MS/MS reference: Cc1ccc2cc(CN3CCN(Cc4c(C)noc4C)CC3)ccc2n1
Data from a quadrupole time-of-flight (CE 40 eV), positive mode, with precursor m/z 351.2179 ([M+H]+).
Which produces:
MZ;relative abundance
158.097;999
156.081;349
157.088;325
110.060;71
351.220;48
144.081;47
82.065;29
242.165;21
